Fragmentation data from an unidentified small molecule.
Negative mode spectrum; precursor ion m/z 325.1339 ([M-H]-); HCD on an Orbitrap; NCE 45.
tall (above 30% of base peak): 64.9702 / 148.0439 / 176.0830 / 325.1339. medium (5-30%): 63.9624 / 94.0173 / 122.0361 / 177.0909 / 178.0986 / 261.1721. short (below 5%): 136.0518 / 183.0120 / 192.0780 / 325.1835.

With [M-H]- as the ion type, we get M = 325.1339 + 1.0073 = 326.1412.
Candidates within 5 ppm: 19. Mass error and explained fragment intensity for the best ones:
C14H22N4O3S -0.3 ppm, 100%
C12H16F2N8O -1.0 ppm, 75%
C14H20ClFN6 -3.1 ppm, 74%
C11H23FN4O4S -3.8 ppm, 58%
C9H17F3N8O2 -4.5 ppm, 50%
A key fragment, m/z 64.9702, matches HO2S- derived from C14H22N4O3S and has no counterpart in C12H16F2N8O.
Given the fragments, C14H22N4O3S is the most plausible formula (-0.3 ppm; RDBE 6).
Given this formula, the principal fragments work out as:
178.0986 C9H12N3O-, loss of C5H9NO2S
176.0830 C9H10N3O-, loss of C5H11NO2S
148.0439 C5H10NO2S-, loss of C9H11N3O
122.0361 C5H4N3O-, loss of C9H17NO2S
94.0173 C4H2N2O-, loss of C10H19N2O2S
64.9702 HO2S-, loss of C14H20N4O
63.9624 O2S-, loss of C14H21N4O
Observed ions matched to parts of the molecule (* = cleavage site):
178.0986 *C1CCN(C(=O)c2cn[nH]c2)CC1
176.0830 *C1CCN(C(=O)c2cn[nH]c2)CC1
148.0439 *S(=O)(=O)N1CCCCC1
94.0173 *C(=O)c1cn[nH]c1
Result: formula C14H22N4O3S, SMILES C1CN(C(=O)c2cn[nH]c2)CCC1S(=O)(=O)N1CCCCC1
